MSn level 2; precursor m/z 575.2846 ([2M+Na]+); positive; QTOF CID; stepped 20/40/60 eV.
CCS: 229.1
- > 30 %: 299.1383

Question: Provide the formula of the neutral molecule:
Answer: C15H20N2O3
Question: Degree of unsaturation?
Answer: 7
